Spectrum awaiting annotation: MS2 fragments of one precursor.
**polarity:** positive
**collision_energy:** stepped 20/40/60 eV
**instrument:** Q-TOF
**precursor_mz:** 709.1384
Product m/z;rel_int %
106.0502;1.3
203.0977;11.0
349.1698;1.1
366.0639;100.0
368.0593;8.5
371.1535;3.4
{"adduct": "[2M+Na]+", "formula": "C15H13N5O3S", "smiles": "Cc1c(NC(=O)c2cnc(-c3ccc4c(c3)OCO4)s2)nnn1C"}
